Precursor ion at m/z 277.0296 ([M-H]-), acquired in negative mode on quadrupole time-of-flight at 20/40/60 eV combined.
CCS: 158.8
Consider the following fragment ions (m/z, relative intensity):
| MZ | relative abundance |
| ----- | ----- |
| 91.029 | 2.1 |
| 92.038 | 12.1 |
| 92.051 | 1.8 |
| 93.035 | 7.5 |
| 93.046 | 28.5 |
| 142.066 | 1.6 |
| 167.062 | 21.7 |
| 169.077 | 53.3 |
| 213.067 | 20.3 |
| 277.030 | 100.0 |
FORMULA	C12H10N2O4S
SMILES	O=C(O)c1ccc(S(=O)(=O)Nc2ccncc2)cc1
